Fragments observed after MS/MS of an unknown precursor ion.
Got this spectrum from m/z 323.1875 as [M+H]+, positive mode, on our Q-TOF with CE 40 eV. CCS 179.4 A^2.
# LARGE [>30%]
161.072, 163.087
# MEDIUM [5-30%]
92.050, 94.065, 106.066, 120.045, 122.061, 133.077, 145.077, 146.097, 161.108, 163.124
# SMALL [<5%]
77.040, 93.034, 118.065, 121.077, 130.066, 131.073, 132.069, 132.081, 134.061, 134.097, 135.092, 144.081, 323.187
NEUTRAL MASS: 322.1794
PRECURSOR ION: C19H23N4O+
FRAGMENTS: 163.087 C9H11N2O+; 161.072 C9H9N2O+; 133.077 C8H9N2+
FORMULA: C19H22N4O
RDBE: 11
GROUPS: amide, pyridine, pyrrolidine, pyrimidine
SMILES: C1(c2nc(C)ncc2C(=O)N2CCC(Cc3ccncc3)C2)CC1
NAME: 4-cyclopropyl-2-methyl-5-{3-[(pyridin-4-yl)methyl]pyrrolidine-1-carbonyl}pyrimidine
